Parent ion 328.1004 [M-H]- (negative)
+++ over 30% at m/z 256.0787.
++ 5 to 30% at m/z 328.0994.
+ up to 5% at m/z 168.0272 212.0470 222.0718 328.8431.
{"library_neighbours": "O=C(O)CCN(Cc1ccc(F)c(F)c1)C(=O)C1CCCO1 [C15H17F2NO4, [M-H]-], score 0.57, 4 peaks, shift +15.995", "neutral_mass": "329.1075", "formula": "C15H17F2NO5", "fragments": "256.0787 C12H12F2NO3-", "name": "3-{N-[(3,4-difluorophenyl)methyl]-1-(1,4-dioxan-2-yl)formamido}propanoic acid", "smiles": "O=C(O)CCN(Cc1ccc(F)c(F)c1)C(=O)C1COCCO1", "instrument": "Bruker timsTOF Pro 2", "collision_energy": "20 eV", "ccs": "184.3"}
